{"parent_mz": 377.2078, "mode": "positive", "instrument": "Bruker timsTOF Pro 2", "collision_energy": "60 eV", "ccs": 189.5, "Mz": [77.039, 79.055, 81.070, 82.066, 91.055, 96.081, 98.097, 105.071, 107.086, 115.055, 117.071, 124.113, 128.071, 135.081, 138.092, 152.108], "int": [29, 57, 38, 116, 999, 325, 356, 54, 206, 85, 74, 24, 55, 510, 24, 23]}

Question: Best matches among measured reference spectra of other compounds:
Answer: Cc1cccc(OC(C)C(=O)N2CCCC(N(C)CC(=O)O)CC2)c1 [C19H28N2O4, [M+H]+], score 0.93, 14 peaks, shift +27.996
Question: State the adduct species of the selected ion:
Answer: [M+H]+
Question: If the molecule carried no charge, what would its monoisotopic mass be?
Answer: 376.1998
Question: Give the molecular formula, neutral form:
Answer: C20H28N2O5
Question: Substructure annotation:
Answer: carboxylic acid; amide; benzene ring
Question: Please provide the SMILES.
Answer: CC(=O)N(CC(=O)O)C1CCCN(C(=O)C(C)Oc2cccc(C)c2)CC1
